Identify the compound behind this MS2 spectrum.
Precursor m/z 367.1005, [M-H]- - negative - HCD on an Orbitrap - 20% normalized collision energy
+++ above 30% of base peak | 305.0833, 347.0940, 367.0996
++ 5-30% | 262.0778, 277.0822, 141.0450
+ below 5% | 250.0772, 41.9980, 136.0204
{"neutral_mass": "368.1085", "precursor_ion": "C19H13F2N4O2-", "fragments": "347.0940 C19H12FN4O2-, 305.0833 C17H10FN4O-, 141.0450 C9H5N2-", "neutral_losses": "FH (hydrogen fluoride) to 347.0940", "diagnostic_ions": "41.9980 = cyanate", "formula": "C19H14F2N4O2", "rdbe": "14", "groups": "amide; benzene ring; indole; aryl fluoride", "smiles": "Cc1nnc(-c2cc3ccccc3n2CC(=O)Nc2ccc(F)cc2F)o1"}
